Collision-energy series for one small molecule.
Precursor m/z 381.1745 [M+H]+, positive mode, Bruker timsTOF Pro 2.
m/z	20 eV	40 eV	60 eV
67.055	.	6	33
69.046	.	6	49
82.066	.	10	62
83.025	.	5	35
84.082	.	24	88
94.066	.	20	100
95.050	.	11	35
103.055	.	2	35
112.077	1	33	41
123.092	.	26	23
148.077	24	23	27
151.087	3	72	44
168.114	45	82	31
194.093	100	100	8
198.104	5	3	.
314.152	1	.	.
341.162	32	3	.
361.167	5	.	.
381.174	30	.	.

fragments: 341.162 C18H21N4O3+; 123.092 C7H11N2+; 112.077 C6H10NO+; 84.082 C5H10N+; 82.066 C5H8N+; 69.046 C3H5N2+; 67.055 C5H7+
formula: C18H22F2N4O3
smiles: Cc1noc(C2CCN(C(=O)NCCc3ccccc3OC(F)F)CC2)n1
name: N-{2-[2-(difluoromethoxy)phenyl]ethyl}-4-(3-methyl-1,2,4-oxadiazol-5-yl)piperidine-1-carboxamide
